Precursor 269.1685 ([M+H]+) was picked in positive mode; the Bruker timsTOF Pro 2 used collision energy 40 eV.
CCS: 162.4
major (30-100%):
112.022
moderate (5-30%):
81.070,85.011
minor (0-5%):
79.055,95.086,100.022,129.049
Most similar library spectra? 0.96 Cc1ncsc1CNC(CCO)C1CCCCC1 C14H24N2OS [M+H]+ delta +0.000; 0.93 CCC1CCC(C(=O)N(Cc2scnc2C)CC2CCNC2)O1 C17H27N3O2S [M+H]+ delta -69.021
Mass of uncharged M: 268.1609
Formula: C14H24N2OS
Write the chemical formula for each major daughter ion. 112.022 C5H6NS+, 81.070 C6H9+
Degree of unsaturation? 4
Which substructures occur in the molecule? alcohol; secondary amine; thiazole
Output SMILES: Cc1ncsc1CNC1CCCCC1CCCO
